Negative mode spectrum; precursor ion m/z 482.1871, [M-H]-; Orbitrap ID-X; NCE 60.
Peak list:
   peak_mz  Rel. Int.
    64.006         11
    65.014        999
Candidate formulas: C24H29N5O4S (+0.7 ppm), C18H32Cl2F5N5 (-2.3 ppm), C14H30N9O8P (-2.3 ppm), C23H31ClF5NO2 (-4.1 ppm); 128 CHNOPSFCl formulas within 5 ppm. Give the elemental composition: C24H29N5O4S. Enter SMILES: c1cc(OCC)ccc1NS(=O)(=O)c1cc(C(=O)N2CCN(c3cccc(C)c3)C(C)C2)n[nH]1.
